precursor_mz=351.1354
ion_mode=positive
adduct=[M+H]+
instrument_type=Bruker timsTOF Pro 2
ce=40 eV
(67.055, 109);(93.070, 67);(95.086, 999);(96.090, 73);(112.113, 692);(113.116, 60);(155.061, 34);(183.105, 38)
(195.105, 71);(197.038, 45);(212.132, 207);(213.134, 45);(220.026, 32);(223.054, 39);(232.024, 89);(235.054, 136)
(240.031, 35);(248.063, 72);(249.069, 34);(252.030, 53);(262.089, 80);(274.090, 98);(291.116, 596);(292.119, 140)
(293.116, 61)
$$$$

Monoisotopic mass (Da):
350.1276
For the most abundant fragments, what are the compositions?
291.116 C15H19N2O2S+, 112.113 C7H14N+, 95.086 C7H11+
Assign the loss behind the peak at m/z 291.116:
F3H3
What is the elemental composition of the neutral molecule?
C15H21F3N2O2S
Groups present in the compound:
primary amine, aniline nitrogen, benzene ring, trifluoromethyl
SMILES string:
CS(=O)(=O)c1ccc(NC2CCCC(CN)C2)c(C(F)(F)F)c1
